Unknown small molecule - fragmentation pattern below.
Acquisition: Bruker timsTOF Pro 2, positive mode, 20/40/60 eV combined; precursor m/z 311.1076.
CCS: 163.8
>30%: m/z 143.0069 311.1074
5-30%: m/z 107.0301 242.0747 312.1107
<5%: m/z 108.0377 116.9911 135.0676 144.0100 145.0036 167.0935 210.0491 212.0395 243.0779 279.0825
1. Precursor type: [M+H]+
2. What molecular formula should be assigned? C14H16ClFN4O
3. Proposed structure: COC1CC(c2ncn[nH]2)N(Cc2ccc(F)cc2Cl)C1
